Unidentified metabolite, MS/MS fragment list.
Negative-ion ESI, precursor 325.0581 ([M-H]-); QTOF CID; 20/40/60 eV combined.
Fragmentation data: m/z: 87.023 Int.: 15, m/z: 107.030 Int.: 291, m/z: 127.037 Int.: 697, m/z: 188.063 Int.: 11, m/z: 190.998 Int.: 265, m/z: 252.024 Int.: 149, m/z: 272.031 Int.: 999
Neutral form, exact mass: 326.0649. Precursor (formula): C13H11F2N4O2S-. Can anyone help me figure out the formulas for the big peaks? 272.031 C10H8F2N3O2S-, 252.024 C10H7FN3O2S-, 190.998 C7H5F2O2S-, 127.037 C7H5F2-, 107.030 C7H4F-. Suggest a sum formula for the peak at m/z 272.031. C10H8F2N3O2S-. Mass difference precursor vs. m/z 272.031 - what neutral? C3H3N. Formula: C13H12F2N4O2S. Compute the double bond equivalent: 9. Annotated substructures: nitrile, sulfonamide, benzene ring, pyrazole, aryl fluoride. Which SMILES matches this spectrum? Cc1cc(F)c(S(=O)(=O)Nc2ccn(CCC#N)n2)cc1F.
